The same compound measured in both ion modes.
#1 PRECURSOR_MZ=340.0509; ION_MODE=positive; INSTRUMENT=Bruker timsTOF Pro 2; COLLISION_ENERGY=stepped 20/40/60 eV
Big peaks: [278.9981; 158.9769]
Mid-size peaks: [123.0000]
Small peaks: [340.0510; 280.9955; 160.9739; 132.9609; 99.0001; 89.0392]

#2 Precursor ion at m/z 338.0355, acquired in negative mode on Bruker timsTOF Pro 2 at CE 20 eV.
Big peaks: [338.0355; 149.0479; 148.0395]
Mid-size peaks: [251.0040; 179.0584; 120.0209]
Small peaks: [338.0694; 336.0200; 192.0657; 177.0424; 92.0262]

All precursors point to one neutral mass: 339.0436 from 340.0509 as [M+H]+; 339.0428 from 338.0355 as [M-H]-.
FORMULA	C16H15Cl2NO3
FRAGMENTS	from the [M+H]+ precursor, 278.9981 C14H9Cl2O2+, 158.9769 C7H5Cl2+, 123.0000 C7H4Cl+
SMILES	O=C(NCCO)c1ccc(OCc2ccc(Cl)c(Cl)c2)cc1
